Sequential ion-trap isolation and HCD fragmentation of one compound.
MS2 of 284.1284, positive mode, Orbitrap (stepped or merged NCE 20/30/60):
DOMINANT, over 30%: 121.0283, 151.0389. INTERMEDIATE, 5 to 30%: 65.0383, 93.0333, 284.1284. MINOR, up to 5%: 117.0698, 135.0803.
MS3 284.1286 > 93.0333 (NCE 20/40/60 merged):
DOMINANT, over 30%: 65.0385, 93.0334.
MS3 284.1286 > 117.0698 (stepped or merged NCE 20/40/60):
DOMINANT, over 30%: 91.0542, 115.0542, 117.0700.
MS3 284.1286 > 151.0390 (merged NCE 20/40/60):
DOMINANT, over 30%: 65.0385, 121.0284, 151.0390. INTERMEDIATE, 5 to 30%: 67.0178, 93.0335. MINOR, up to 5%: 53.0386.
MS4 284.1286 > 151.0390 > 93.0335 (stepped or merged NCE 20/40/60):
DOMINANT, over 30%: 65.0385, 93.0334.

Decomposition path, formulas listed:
C17H18NO3+ -(C11H13NO2)-> C6H5O+
C17H18NO3+ -(C8H9NO3)-> C9H9+
C17H18NO3+ -(C9H11N)-> C8H7O3+ -(C2H2O2)-> C6H5O+
{"adduct": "[M+H]+", "formula": "C17H17NO3", "smiles": "O=C(NC1(c2ccccc2)CC1)c1occ2c1CCOC2"}
